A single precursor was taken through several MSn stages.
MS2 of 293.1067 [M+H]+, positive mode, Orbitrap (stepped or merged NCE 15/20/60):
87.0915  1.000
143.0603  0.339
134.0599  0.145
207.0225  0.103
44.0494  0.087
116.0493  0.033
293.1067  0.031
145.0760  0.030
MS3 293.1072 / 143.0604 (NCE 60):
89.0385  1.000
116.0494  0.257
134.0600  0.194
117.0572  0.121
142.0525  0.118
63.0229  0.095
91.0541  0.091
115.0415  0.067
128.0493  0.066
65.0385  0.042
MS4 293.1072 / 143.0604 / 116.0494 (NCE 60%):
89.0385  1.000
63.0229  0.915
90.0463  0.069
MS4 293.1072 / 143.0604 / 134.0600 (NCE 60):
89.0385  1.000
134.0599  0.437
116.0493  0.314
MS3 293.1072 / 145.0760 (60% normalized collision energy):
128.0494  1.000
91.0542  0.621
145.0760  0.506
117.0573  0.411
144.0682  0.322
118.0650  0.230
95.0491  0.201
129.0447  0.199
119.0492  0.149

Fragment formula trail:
C13H17N4O2S+, minus C4H10N2O2S gives C9H7N2+, minus CHN gives C8H6N+
C13H17N4O2S+, minus C4H8N2O2S gives C9H9N2+
Question: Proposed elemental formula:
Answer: C13H16N4O2S
Question: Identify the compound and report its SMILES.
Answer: c1ccc2cccc(NS(=O)(=O)N3CCNCC3)c2n1
